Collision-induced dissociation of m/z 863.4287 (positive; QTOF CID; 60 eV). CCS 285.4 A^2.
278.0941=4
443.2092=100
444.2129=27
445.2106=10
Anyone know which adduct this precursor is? [2M+Na]+. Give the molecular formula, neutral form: C21H32N4O3S. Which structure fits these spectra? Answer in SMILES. CNS(=O)(=O)c1ccccc1N1CCN(C(=O)NCCC2CC3CCC2C3)CC1.
